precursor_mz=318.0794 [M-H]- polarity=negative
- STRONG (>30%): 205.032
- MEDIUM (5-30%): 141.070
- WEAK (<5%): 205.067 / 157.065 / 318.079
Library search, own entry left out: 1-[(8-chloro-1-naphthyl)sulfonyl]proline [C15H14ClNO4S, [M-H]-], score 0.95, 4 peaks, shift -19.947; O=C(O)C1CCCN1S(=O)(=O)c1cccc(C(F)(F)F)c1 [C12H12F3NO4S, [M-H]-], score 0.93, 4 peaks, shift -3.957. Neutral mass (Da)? 319.0878. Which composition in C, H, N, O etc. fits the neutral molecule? C16H17NO4S. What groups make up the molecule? carboxylic acid; sulfonamide; benzene ring; pyrrolidine. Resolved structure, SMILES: Cc1ccc(S(=O)(=O)N2CCCC2C(=O)O)c2ccccc12. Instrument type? Orbitrap ID-X. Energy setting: 30% (normalized).
